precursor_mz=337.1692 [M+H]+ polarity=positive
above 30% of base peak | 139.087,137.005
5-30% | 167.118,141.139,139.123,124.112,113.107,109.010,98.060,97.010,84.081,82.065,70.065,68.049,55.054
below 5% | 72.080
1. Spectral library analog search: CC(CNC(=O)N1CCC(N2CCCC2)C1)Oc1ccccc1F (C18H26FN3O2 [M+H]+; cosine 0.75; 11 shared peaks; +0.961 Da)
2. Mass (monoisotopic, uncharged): 336.1620
3. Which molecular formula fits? C16H24N4O2S
4. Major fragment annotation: 139.087 C7H11N2O+; 137.005 C7H5OS+; 70.065 C4H8N+
5. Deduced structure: O=C(CC(NC(N)=O)c1cccs1)N1CCC(N2CCCC2)C1
6. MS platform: Orbitrap ID-X
7. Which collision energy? NCE 60%
